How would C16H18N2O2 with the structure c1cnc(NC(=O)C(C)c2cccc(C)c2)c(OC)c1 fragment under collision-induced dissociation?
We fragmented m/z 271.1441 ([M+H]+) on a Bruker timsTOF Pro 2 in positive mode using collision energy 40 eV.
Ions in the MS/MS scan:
-----
119.0861 : 100 <C9H11+>
125.0713 : 87 <C6H9N2O+>
110.0480 : 68 <C5H6N2O+>
91.0550 : 22 <C7H7+>
117.0705 : 17 <C9H9+>
103.0549 : 5 <C8H7+>
82.0533 : 4 <C4H6N2+>
104.0626 : 4 <C8H8+>
115.0549 : 2 <C9H7+>
-----
